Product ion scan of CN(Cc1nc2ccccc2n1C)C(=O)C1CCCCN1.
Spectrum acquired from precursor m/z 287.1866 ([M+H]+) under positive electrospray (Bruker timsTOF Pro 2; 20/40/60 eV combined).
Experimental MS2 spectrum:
84.0813|0.37 C5H10N+
92.0499|0.03 C6H6N+
133.0767|0.15 C8H9N2+
137.1080|0.03 C8H13N2+
145.0768|0.74 C9H9N2+
176.1191|1.00 C10H14N3+
287.1874|0.20 C16H23N4O+
